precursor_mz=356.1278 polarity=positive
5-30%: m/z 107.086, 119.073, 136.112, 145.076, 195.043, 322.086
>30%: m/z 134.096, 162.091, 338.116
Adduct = [M+H]+
Candidate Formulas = C9H20F3N3O8 (+0.8 ppm), C18H18ClN5O (+1.5 ppm), C7H21Cl2F2N9O (-2.5 ppm), C10H22ClF4N5S (-4.3 ppm); 42 CHNOPSFCl formulas within 5 ppm
Formula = C18H18ClN5O
Fragments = 338.116 C18H17ClN5+; 162.091 C10H12NO+; 134.096 C9H12N+
Smiles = Cc1nc(C(C)C)ccc1C(=O)Nc1ccn(-c2ncccc2Cl)n1
Instrument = Orbitrap ID-X
Collision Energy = NCE 45
